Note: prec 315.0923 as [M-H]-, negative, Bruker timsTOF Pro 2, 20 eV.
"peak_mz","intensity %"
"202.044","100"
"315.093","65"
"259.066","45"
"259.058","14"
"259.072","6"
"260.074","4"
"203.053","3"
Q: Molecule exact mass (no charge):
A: 316.0994
Q: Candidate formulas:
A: C15H16N4O2S (+0.6 ppm), C14H18ClFN2O3 (+1.8 ppm), C10H11F3N8O (-3.8 ppm), C10H16F4N4OS (+4.7 ppm), C12H15ClF2N6 (-6.0 ppm); 58 CHNOPSFCl formulas within 10 ppm
Q: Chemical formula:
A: C15H16N4O2S
Q: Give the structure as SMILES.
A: C(NC(=O)CC)C(=O)Nc1ccnc(Sc2ccccn2)c1
